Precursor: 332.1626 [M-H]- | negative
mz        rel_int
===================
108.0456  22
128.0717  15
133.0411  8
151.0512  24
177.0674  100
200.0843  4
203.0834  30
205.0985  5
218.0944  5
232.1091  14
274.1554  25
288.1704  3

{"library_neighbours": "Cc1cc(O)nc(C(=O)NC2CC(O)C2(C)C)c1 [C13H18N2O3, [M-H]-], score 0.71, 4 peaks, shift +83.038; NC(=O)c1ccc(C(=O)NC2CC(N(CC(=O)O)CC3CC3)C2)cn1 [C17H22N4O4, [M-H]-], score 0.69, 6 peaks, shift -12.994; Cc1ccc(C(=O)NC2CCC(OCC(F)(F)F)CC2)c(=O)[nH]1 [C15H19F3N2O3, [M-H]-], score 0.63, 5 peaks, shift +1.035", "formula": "C17H23N3O4", "smiles": "Cc1ccc(C(=O)NC2CC(N(CC(=O)O)CC3CC3)C2)c(=O)[nH]1", "name": "2-[(cyclopropylmethyl)[3-(6-methyl-2-oxo-1,2-dihydropyridine-3-amido)cyclobutyl]amino]acetic acid", "instrument": "Bruker timsTOF Pro 2", "collision_energy": "40 eV", "ccs": "191.1"}
